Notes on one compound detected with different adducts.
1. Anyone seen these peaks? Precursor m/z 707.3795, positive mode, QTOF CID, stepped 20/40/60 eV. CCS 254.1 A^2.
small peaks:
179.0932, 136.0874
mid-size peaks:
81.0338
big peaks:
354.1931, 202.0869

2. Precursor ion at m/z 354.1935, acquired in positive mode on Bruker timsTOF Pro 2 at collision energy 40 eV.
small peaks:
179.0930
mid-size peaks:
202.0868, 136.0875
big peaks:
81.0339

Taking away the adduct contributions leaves 353.1861 from 707.3795 as [2M+H]+, 353.1862 from 354.1935 as [M+H]+.
Formula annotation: C19H23N5O2. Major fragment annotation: from the [M+H]+ precursor, 202.0868 C12H12NO2+; 179.0930 C8H11N4O+; 136.0875 C7H10N3+; 81.0339 C5H5O+. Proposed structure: Cc1cc(C(=O)NCCc2nnc3n2CCC3)c(C)n1Cc1ccco1.
